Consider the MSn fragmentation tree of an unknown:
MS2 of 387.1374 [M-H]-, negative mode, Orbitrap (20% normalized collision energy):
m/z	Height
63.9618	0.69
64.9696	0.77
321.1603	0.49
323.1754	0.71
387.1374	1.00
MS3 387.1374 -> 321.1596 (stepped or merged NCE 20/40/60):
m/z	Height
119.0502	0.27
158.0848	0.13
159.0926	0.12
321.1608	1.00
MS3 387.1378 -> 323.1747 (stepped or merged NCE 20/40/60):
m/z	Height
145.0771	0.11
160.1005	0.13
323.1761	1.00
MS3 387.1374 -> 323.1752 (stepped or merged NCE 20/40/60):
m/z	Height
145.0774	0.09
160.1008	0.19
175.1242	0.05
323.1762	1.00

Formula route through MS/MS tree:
C20H23N2O4S- -(H2O2S)-> C20H21N2O2-
C20H23N2O4S- -(O2S)-> C20H23N2O2-
C20H23N2O4S- -(O2S)-> C20H23N2O2-
Assigned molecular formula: C20H24N2O4S. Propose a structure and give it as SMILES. COc1ccc(CCC(=O)Nc2ccc(N3CCCCS3(=O)=O)cc2)cc1.
